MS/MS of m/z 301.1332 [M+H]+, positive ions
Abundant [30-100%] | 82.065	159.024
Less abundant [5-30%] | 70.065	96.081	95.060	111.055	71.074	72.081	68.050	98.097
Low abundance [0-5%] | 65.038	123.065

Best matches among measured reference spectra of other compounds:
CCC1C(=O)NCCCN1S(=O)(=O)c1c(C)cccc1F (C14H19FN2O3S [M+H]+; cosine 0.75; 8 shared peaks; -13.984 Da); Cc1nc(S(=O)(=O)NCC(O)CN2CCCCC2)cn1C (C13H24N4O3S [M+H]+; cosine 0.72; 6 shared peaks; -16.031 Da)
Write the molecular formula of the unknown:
C12H20N4O3S
Looking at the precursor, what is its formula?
C12H21N4O3S+
Functional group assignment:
lactam; sulfonamide; pyrazole
Give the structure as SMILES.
CCC1C(=O)NCCCN1S(=O)(=O)c1c(C)n[nH]c1C
Instrument:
Bruker timsTOF Pro 2
Which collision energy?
60 eV
Collision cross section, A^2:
164.1
